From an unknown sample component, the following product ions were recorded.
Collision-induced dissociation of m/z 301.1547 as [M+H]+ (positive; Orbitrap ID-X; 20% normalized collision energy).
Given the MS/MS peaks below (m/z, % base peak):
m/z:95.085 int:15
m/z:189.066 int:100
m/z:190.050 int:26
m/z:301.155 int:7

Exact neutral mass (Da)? 300.1474
What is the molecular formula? C17H20N2O3
Translate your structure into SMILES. O=C(NC1CCC(CO)CC1)c1coc(-c2ccccc2)n1
